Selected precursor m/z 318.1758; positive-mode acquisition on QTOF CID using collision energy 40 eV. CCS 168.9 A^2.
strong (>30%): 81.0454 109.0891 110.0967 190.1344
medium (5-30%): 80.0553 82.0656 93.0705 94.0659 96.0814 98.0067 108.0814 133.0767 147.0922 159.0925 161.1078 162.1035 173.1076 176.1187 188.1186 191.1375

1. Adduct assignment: [M+H]+
2. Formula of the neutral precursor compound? C16H23N5S
3. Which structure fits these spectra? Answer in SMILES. CN(Cc1nccs1)C1CC12CCN(Cc1cc[nH]n1)CC2
4. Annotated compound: N-methyl-6-[(1H-pyrazol-3-yl)methyl]-N-[(1,3-thiazol-2-yl)methyl]-6-azaspiro[2.5]octan-1-amine
